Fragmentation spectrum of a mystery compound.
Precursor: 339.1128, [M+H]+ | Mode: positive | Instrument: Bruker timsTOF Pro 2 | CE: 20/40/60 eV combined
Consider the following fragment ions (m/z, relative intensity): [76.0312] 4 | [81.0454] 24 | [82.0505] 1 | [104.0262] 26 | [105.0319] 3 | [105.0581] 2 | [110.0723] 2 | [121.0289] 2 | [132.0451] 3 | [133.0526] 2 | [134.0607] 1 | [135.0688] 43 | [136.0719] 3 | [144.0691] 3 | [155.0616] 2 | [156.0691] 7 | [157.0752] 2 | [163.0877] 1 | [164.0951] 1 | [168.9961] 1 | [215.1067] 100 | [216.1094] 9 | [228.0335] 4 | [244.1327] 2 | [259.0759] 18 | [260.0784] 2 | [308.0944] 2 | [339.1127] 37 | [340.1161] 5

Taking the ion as [M+H]+, the neutral mass is 339.1128 - 1.0073 = 338.1055 Da.
Q: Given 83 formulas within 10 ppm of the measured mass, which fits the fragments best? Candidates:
C12H12F2N8O2 +1.2 ppm, 97%
C11H19FN4O5S -1.5 ppm, 98%
C14H18N4O4S +1.9 ppm, 98%
Tied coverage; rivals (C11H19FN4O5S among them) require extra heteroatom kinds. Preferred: C14H18N4O4S, +1.9 ppm, RDBE 8.
Subformula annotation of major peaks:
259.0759 C10H15N2O4S+, loss of C4H4N2
228.0335 C9H10NO4S+, loss of C5H9N3
81.0454 C4H5N2+, loss of C10H14N2O4S
76.0312 C6H4+, loss of C8H15N4O4S
Pretty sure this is c1c[nH]c(CN(C)C(=O)c2ccc(S(=O)(=O)N(C)OC)cc2)n1 - formula checks out as C14H18N4O4S.
